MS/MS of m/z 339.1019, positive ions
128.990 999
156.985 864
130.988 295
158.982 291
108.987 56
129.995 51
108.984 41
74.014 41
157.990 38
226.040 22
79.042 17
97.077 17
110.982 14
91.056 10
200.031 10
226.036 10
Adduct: [M+H]+
Formula: C15H16ClFN4O2
Precursor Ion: C15H17ClFN4O2+
Fragments: 156.985 C7H3ClFO+, 128.990 C6H3ClF+, 108.984 C6H2Cl+
Smiles: C1CN(Cc2noc(C)n2)CCN1C(=O)c1ccc(Cl)c(F)c1
Instrument: Bruker timsTOF Pro 2
Collision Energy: 60 eV
Ccs: 184.5
